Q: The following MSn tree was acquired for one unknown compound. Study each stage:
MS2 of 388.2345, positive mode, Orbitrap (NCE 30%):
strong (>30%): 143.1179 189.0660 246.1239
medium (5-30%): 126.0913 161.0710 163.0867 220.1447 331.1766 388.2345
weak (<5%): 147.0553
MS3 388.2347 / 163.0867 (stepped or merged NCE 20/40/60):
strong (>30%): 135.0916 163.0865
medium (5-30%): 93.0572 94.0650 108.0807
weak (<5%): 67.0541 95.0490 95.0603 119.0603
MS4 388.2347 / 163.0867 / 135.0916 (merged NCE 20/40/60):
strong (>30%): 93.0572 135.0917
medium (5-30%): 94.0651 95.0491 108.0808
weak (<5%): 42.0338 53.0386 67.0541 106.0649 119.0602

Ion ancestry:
C20H30N5O3+, minus C11H19N3O2 gives C9H11N2O+, minus CO gives C8H11N2+
ADDUCT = [M+H]+
FORMULA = C20H29N5O3
SMILES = Cn1cncc1C1C(C(=O)N2CCCC(CC(N)=O)C2)CCC(=O)N1C1CC1
